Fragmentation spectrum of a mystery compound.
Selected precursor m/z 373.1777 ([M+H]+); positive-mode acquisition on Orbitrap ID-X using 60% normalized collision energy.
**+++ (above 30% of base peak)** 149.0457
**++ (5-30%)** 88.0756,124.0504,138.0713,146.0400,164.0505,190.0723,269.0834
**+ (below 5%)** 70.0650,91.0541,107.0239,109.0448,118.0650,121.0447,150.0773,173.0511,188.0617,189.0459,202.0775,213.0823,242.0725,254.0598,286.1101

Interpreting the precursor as [M+H]+ gives M = 373.1777 - 1.0073, i.e. 372.1704 Da.
Filtering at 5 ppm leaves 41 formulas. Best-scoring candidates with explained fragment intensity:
C18H29FN2OS2 -0.3 ppm, 87%
C13H22ClFN10 +0.7 ppm, 92%
C18H21FN6O2 -1.6 ppm, 99%
C13H24N8O3S +3.3 ppm, 98%
C15H22F2N6O3 -4.6 ppm, 86%
m/z 121.0447 unexplained by C13H24N8O3S; explained by C18H21FN6O2 as C8H6F+.
Most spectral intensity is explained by C18H21FN6O2; it sits at -1.6 ppm with RDBE 11.
Assign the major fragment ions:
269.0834 C14H10FN4O+, loss of C4H12N2O
190.0723 C8H8N5O+, loss of C10H14FNO
164.0505 C9H7FNO+, loss of C9H15N5O
149.0457 C6H5N4O+, loss of C12H17FN2O
146.0400 C9H5FN+, loss of C9H17N5O2
138.0713 C8H9FN+, loss of C10H13N5O2
88.0756 C4H10NO+, loss of C14H12FN5O
Correct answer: Cn1ncc2c(=O)[nH]c(NCC(c3ccc(F)cc3)N3CCOCC3)nc21 with formula C18H21FN6O2
Stereochemistry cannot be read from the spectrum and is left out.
